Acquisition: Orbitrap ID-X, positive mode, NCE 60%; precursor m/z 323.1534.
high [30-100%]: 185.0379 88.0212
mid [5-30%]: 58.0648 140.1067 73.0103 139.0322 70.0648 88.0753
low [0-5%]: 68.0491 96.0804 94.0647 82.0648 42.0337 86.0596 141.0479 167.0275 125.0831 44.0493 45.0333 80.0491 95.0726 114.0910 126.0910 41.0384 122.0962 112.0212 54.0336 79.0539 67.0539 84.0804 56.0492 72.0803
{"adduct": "[M+H]+", "neutral_mass": "322.1463", "formula": "C15H22N4O2S", "rdbe": "7", "smiles": "CN1CCOC2CCN(C(=O)c3csc(NC4CC4)n3)CC21"}
